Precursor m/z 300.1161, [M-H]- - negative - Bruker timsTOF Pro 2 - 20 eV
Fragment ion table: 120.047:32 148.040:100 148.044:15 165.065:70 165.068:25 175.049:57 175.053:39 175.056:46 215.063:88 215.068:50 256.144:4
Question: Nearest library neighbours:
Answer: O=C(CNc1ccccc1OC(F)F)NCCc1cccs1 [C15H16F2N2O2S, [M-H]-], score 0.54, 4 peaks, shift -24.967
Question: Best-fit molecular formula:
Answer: C13H17F2N3O3
Question: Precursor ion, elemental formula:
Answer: C13H16F2N3O3-
Question: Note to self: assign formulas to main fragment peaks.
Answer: 175.049 C9H7N2O2-, 165.065 C8H9N2O2-, 148.040 C8H6NO2-
Question: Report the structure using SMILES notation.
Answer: CC(C)NC(=O)NC(=O)CNc1ccccc1OC(F)F
